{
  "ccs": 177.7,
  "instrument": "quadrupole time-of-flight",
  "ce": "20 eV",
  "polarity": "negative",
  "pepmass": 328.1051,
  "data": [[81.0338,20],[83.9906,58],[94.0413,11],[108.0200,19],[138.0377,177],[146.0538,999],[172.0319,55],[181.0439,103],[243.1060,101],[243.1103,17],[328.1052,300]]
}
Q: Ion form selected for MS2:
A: [M-H]-
Q: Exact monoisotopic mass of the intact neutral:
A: 329.1122
Q: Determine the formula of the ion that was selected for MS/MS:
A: C13H16F2N5OS-
Q: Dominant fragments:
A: 181.0439 C8H9N2OS-, 146.0538 C5H6F2N3-, 138.0377 C7H8NS-
Q: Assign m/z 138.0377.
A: C7H8NS-
Q: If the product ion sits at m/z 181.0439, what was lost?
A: C5H7F2N3
Q: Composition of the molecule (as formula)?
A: C13H17F2N5OS
Q: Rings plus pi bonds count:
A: 7
Q: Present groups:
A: urea, pyrazole, thiazole
Q: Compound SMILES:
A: CCC(C)(NC(=O)Nc1cnn(CC(F)F)c1)c1nccs1
